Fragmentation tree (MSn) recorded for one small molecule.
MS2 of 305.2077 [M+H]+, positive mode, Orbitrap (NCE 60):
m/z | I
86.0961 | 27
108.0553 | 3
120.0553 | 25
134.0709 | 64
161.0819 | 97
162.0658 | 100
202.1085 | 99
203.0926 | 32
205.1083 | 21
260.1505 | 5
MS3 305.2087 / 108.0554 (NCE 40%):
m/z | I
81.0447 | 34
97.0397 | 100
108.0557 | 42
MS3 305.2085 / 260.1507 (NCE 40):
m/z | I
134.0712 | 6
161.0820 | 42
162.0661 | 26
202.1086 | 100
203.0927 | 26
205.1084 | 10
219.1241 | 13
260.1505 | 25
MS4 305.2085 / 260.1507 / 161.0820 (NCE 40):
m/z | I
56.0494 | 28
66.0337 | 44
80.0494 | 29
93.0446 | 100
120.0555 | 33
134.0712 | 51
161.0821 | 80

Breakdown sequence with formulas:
C15H25N6O+, minus C10H19N3O gives C5H6N3+
C15H25N6O+, minus C2H7N gives C13H18N5O+, minus C5H9NO gives C8H9N4+
Q: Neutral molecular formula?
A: C15H24N6O
Q: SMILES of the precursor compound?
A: Cc1nn(C)c(-n2ccnc2C)c1C(=O)NC(C)CN(C)C
Q: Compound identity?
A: N-[(2S)-1-(dimethylamino)propan-2-yl]-1,3-dimethyl-5-(2-methyl-1H-imidazol-1-yl)-1H-pyrazole-4-carboxamide
